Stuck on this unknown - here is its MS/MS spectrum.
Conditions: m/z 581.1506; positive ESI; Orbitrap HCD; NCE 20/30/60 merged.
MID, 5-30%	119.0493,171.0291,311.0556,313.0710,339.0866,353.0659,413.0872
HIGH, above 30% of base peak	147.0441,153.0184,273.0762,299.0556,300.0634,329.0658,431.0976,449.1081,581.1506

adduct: [M+H]+
fragments: 449.1081 C21H21O11+, 431.0976 C21H19O10+, 329.0658 C17H13O7+, 300.0634 C16H12O6+, 299.0556 C16H11O6+, 273.0762 C15H13O5+, 153.0184 C7H5O4+, 147.0441 C9H7O2+
neutral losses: C5H8O4 (an anhydropentose) to 449.1081
formula: C26H28O15
rdbe: 13
class: Flavonoid glycosides
groups: phenol; alcohol; glycoside; benzene ring
smiles: c1(-c2ccc(O)c(O)c2)cc(=O)c2c(O)cc(O)c(C3OC(CO)C(O)C(O)C3OC3OCC(O)C(O)C3O)c2o1
name: 2''-O-beta-D-Xylopyranosylorientin
main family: Ranunculaceae
